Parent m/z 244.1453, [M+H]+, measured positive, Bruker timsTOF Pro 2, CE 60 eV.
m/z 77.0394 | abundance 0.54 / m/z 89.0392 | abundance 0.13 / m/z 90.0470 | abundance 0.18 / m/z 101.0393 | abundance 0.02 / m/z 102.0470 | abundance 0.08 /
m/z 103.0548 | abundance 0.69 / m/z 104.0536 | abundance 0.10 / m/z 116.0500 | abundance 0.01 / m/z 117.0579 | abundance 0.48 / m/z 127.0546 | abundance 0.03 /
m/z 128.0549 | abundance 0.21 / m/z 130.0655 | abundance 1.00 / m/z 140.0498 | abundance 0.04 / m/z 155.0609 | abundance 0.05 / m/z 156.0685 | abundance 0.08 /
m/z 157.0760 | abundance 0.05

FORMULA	C14H17N3O
DIAGNOSTIC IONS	77.0394 = phenyl
SMILES	c1ccc(-n2cccn2)c(CNC2CCOC2)c1
